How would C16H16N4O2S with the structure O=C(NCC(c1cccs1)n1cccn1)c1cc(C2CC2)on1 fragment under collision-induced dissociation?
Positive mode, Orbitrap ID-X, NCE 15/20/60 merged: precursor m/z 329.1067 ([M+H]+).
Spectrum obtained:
- big peaks, over 30%: 261.069 [C13H13N2O2S+]
- mid-size peaks, 5 to 30%: 243.059 [C13H11N2OS+] 154.050 152.016 [C7H6NOS+] 124.021 [C6H6NS+] 97.010 [C5H5S+] 69.033 68.013 [C3H2NO+]
- small peaks, up to 5%: 125.029 [C6H7NS+] 110.060 [C6H8NO+] 109.010 [C6H5S+] 80.049 [C5H6N+]
